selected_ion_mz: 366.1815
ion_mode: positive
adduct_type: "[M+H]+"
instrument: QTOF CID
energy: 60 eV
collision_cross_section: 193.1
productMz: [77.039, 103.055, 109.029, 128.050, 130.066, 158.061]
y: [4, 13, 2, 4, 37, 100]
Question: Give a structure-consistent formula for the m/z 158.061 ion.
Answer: C10H8NO+
Question: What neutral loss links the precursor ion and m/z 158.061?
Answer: C11H16N2O2
Question: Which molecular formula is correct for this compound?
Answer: C21H23N3O3
Question: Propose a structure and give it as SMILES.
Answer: Cc1occc1C(=O)NC1CCN(C(=O)c2cn(C)c3ccccc23)CC1
